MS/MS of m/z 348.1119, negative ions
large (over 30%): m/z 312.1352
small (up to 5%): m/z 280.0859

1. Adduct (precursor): [M+Cl]-
2. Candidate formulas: C17H19N3O3 (-0.5 ppm), C8H21FN7O3P (-0.8 ppm), C9H21ClFN7O2 (-1.4 ppm), C10H25ClN5O2P (-3.0 ppm), C12H19F4N3O2 (+3.7 ppm); 17 CHNOPSFCl formulas within 5 ppm
3. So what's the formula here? C17H19N3O3
4. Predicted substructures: ester, amide, pyridine, pyrazole
5. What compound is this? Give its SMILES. CCOC(=O)c1cnn2ccc(NC(=O)C3CC=CCC3)cc12
6. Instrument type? Orbitrap ID-X
7. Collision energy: NCE 20%
